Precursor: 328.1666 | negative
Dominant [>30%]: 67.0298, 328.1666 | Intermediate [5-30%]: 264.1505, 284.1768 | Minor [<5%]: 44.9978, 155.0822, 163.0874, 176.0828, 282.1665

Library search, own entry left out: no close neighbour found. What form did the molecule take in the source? [M-H]-. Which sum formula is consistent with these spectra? C18H23N3O3. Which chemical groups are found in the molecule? carboxylic acid; alcohol; secondary amine; benzene ring; pyrazole. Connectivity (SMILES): OC(=O)c1cnn(CC2CC(O)C(NCc3ccccc3C)C2)c1. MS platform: Orbitrap ID-X. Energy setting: NCE 20%.
